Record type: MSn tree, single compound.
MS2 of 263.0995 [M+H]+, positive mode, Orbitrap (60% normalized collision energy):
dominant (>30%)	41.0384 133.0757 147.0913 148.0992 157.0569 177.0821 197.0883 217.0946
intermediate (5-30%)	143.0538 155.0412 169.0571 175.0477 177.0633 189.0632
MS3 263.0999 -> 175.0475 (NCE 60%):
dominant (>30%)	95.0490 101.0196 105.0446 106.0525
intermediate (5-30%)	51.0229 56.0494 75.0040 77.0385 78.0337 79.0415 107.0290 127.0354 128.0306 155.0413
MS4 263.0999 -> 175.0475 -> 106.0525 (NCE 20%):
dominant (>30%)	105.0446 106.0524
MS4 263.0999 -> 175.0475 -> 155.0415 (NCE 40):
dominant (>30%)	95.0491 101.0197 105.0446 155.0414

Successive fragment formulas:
C11H14F3N2O2+ -(C4H8O2)-> C7H6F3N2+ -(CF3)-> C6H6N2+
C11H14F3N2O2+ -(C4H8O2)-> C7H6F3N2+ -(FH)-> C7H5F2N2+
1. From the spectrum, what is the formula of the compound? C11H13F3N2O2
2. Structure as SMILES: C(CC)(C(=O)O)n1nc(C(F)(F)F)c2c1CCC2
